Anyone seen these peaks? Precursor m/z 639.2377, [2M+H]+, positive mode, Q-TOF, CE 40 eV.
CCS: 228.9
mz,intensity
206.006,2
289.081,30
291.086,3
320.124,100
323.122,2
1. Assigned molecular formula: C16H18FN3OS
2. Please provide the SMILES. CNC1CCCN(C(=O)c2cnc(-c3ccccc3F)s2)C1
